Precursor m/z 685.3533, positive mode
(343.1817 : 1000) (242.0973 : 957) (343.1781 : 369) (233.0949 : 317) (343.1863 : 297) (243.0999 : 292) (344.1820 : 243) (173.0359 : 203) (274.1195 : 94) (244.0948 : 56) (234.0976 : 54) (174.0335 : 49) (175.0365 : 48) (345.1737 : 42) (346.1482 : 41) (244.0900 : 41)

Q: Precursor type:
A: [2M+H]+
Q: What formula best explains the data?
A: C15H26N4O3S
Q: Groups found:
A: amide, sulfonamide, pyrrolidine, pyrazole
Q: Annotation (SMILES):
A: CCN(CC)C(=O)C1CCCN1S(=O)(=O)c1c(C)nn(C)c1C
Q: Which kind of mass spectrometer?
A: Bruker timsTOF Pro 2
Q: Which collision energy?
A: 40 eV
Q: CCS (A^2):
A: 253.3
